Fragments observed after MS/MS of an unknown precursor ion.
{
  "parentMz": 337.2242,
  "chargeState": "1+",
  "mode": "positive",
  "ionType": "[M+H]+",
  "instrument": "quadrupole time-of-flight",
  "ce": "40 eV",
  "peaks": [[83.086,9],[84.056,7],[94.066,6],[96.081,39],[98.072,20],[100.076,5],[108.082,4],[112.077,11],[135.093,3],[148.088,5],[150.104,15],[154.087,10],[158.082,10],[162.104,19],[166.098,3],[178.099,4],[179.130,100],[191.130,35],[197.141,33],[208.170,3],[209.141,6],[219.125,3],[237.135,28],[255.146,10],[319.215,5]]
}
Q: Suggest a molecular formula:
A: C17H28N4O3
Q: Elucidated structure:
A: Cn1cnnc1CC1(O)CCCN(C(=O)COCC2CCCC2)C1
